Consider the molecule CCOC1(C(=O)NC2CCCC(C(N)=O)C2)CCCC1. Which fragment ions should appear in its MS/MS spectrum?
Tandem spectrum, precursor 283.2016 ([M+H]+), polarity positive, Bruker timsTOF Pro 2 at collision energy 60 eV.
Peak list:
strong (>30%): 79.0552 81.0707 95.0501 126.0920
medium (5-30%): 67.0551 77.0394 83.0865 85.0656 91.0559 108.0815 109.0655 125.1097
